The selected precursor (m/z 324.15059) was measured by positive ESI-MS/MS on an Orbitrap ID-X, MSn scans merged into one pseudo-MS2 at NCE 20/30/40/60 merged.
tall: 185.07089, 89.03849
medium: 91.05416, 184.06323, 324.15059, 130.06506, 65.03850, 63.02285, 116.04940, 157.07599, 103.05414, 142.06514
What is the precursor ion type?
[M+H]+
Neutral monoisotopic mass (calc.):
323.1434
Molecular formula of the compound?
C19H18FN3O
The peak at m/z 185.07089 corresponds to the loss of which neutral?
C8H10FN
To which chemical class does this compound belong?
Ethers
Putative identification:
2-(2-fluorophenyl)-N-[3-(pyrimidin-2-yloxy)benzyl]ethanamine
Tentative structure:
Fc1ccccc1CCNCc1cccc(Oc2ncccn2)c1
